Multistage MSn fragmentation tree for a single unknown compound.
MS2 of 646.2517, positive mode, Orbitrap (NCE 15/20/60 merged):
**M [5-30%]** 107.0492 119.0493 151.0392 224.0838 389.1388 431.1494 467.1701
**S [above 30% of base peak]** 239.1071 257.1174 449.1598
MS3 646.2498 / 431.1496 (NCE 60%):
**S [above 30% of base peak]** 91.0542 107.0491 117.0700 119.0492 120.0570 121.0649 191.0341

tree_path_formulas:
C32H40NO13+, minus C6H17NO7 gives C26H23O6+
What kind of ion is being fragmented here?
[M+NH4]+
What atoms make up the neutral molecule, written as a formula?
C32H36O13
Canonical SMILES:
CC=C1C(OC2OC(CO)C(O)C(O)C2O)OC=C2C(=O)OCCc3ccc(O)c(c3)Oc3ccc(cc3)CCOC(=O)CC21
